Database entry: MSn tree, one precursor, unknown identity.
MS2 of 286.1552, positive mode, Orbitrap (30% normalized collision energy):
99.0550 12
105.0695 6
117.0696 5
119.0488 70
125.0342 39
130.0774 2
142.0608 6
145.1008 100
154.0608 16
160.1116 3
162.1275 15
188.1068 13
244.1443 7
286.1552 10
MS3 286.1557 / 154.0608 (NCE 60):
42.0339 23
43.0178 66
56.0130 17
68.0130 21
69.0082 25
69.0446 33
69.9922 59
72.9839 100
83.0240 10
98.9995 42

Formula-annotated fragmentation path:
C16H20N3O2+, minus C10H12 gives C6H8N3O2+
- which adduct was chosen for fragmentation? [M+H]+
- State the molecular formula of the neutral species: C16H19N3O2
- Top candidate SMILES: Cc1cc(NC(=O)N2CCC(c3ccccc3C)C2)no1
